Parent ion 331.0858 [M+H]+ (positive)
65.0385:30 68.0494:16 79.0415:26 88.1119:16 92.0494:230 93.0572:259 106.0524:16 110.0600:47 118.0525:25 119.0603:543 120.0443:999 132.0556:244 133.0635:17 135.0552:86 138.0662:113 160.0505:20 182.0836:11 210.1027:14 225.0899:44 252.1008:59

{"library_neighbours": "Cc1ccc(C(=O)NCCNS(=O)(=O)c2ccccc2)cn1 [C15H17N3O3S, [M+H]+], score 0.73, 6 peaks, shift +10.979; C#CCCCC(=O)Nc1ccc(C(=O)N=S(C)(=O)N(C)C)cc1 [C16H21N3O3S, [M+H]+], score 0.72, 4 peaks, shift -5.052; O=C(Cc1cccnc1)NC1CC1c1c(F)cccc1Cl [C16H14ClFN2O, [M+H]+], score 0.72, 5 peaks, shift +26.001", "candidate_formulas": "C15H14N4O3S (-0.4 ppm), C14H16ClFN2O4 (+0.8 ppm), C13H16FN2O5P (+1.3 ppm), C10H17F2N2O6P (-2.1 ppm), C10H18O12 (-3.9 ppm); 42 CHNOPSFCl formulas within 5 ppm", "formula": "C15H14N4O3S", "fragments": "252.1008 C14H12N4O+; 132.0556 C7H6N3+; 119.0603 C7H7N2+; 93.0572 C6H7N+; 92.0494 C6H6N+", "smiles": "CS(=O)(=O)Nc1ccc(-c2nc(Cc3cccnc3)no2)cc1", "instrument": "Orbitrap ID-X", "collision_energy": "NCE 60%"}
